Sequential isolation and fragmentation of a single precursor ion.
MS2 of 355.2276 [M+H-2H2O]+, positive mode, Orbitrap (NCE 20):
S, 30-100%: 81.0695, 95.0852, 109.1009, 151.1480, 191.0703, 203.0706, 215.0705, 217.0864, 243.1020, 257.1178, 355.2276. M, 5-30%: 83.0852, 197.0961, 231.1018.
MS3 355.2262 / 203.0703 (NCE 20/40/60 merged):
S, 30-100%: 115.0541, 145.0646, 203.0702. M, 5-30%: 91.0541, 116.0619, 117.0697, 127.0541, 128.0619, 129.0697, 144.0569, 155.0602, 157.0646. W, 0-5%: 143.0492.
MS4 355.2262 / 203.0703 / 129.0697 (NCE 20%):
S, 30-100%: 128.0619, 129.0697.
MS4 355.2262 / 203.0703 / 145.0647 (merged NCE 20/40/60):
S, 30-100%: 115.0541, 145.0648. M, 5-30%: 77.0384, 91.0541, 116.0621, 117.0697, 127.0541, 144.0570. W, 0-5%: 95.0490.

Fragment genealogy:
C23H31O3+, minus C11H20 gives C12H11O3+, minus C2H2O3 gives C10H9+
C23H31O3+, minus C11H20 gives C12H11O3+, minus C2H2O2 gives C10H9O+
{"formula": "C23H34O5", "class": "Benzene and substituted derivatives / Phenoxyacetic acid derivatives", "name": "Treprostinil", "smiles": "CCCCCC(O)CCC1C(O)CC2Cc3c(cccc3OCC(=O)O)CC21"}
